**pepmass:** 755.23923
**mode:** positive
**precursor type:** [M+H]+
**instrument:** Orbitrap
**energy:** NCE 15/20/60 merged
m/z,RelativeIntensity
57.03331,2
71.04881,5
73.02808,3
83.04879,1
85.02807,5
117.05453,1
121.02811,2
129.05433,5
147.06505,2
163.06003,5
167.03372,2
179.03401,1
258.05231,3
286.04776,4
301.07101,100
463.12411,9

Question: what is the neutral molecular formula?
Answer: C34H42O19
Question: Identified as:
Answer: Catharticin
Question: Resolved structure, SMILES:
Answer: o1c(-c2ccc(O)cc2)c(OC2OC(COC3OC(C)C(O)C(OC4OC(C)C(O)C(O)C4O)C3O)C(O)C(O)C2O)c(=O)c2c(O)cc(OC)cc12
Question: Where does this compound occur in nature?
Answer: Rhamnus thymifolius, Rhamnus disperma, Rhamnus cathartica
